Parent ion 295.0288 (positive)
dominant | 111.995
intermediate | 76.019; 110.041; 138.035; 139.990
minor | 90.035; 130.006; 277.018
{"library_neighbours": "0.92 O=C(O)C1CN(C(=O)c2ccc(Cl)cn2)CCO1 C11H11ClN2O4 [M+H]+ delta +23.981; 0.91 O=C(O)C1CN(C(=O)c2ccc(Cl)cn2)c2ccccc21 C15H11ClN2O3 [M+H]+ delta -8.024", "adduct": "[M+H]+", "formula": "C13H8ClFN2O3", "fragments": "277.018 C13H7ClFN2O2+, 138.035 C7H5FNO+, 110.041 C6H5FN+", "smiles": "O=C(O)c1ccc(F)c(NC(=O)c2ccc(Cl)cn2)c1", "instrument": "Bruker timsTOF Pro 2", "collision_energy": "40 eV", "ccs": "167.5"}
